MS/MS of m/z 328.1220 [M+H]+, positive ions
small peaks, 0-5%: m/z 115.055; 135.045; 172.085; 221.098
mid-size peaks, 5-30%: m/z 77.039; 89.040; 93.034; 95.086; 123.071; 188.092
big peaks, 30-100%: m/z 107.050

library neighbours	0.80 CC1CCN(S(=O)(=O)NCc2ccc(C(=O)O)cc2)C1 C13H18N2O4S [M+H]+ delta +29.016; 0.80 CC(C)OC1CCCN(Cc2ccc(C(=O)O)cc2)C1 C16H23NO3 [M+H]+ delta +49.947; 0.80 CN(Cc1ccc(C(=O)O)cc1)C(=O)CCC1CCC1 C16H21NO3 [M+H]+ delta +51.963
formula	C15H21NO5S
groups	carboxylic acid, sulfonamide, benzene ring
smiles	N(Cc1ccc(C(=O)O)cc1)S(=O)(=O)CCC1CCOCC1
name	4-{[2-(oxan-4-yl)ethanesulfonamido]methyl}benzoic acid
instrument	Bruker timsTOF Pro 2
collision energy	60 eV
ccs	176.9
